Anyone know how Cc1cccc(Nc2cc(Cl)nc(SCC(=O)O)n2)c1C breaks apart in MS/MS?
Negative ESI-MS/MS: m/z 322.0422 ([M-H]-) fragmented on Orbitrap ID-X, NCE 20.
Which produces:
strong (>30%): 278.0513
medium (5-30%): 248.0588
